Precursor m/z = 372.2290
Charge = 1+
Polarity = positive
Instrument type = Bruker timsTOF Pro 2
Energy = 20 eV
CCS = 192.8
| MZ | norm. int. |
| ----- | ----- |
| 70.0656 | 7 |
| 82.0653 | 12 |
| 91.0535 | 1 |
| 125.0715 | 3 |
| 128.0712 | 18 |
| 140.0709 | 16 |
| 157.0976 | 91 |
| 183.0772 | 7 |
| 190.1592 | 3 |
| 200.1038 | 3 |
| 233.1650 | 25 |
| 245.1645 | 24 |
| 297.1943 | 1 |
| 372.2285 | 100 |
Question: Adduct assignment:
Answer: [M+H]+
Question: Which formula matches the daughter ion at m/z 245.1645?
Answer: C15H21N2O+
Question: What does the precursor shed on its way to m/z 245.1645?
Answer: C6H9NO2
Question: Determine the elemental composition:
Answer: C21H29N3O3
Question: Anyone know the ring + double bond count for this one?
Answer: 9
Question: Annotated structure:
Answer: O=C1COC2(CCN(C(=O)NCC3(Cc4ccccc4)CCCC3)CC2)N1
Question: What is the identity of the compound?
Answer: N-[(1-benzylcyclopentyl)methyl]-3-oxo-1-oxa-4,8-diazaspiro[4.5]decane-8-carboxamide
